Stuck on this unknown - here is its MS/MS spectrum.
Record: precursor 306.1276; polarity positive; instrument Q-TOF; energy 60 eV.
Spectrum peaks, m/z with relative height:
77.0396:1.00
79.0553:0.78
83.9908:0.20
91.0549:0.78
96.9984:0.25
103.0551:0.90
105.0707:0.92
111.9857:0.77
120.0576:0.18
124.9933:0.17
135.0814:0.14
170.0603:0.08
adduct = [M+H]+
formula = C15H19N3O2S
smiles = c1(CCN(C)C(=O)c2csc(CN)n2)ccccc1OC
name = 2-(aminomethyl)-N-[2-(2-methoxyphenyl)ethyl]-N-methyl-1,3-thiazole-4-carboxamide
